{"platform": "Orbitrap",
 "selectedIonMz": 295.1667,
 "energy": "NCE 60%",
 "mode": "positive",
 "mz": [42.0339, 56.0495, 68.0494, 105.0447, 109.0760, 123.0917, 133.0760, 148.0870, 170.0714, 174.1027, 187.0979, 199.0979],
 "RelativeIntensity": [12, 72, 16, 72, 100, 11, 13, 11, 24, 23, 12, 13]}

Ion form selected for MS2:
[M+H]+
Formula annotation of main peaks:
170.0714 C10H8N3+, 109.0760 C6H9N2+, 105.0447 C6H5N2+
Which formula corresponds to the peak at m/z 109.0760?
C6H9N2+
Molecular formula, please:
C16H18N6
What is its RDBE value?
11
Output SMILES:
Cc1cc(Nc2c(C)nn(C)c2C)nc(-c2cccnc2)n1
